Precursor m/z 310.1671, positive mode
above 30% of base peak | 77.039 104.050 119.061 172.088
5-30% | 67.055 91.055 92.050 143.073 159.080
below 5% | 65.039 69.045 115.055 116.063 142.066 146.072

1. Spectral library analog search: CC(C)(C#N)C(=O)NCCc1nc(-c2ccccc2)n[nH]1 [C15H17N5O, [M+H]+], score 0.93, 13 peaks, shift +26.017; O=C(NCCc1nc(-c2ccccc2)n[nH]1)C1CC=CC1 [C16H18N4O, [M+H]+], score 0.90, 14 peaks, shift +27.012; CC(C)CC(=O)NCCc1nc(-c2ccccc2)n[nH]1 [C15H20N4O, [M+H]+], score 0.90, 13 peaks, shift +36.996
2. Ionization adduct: [M+H]+
3. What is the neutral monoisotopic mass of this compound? 309.1590
4. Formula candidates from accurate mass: C17H19N5O (+2.8 ppm), C9H23N7O3S (+4.9 ppm), C14H23N5OS (-8.1 ppm); 21 CHNOPSFCl formulas within 10 ppm
5. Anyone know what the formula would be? C17H19N5O
6. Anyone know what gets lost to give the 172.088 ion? C7H10N2O
7. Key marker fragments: 77.039 = phenyl
8. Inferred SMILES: c1ccccc1-c1n[nH]c(CCNC(=O)C2(C#N)CCCC2)n1
9. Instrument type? Bruker timsTOF Pro 2
10. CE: 60 eV
11. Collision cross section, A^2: 178.3
